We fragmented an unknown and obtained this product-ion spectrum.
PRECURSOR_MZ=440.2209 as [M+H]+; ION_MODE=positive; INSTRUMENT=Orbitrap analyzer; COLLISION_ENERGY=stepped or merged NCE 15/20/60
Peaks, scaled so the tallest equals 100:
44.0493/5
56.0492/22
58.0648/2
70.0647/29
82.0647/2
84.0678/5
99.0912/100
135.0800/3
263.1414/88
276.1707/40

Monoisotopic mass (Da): 439.2132. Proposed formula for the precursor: C22H27FN7O2+. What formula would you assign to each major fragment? 276.1707 C15H22N3O2+, 263.1414 C12H16FN6+, 135.0800 C9H11O+, 99.0912 C5H11N2+, 84.0678 C4H8N2+, 70.0647 C4H8N+, 56.0492 C3H6N+, 44.0493 C2H6N+. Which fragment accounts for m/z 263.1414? C12H16FN6+. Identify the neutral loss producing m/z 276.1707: C7H5FN4. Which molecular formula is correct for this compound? C22H26FN7O2. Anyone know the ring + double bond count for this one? 13. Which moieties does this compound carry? methoxy, tertiary amine, urea, benzene ring, piperazine, aryl fluoride. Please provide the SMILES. Fc1cccc(-n2nnnc2CN2CCN(C(=O)NCCc3ccc(OC)cc3)CC2)c1.
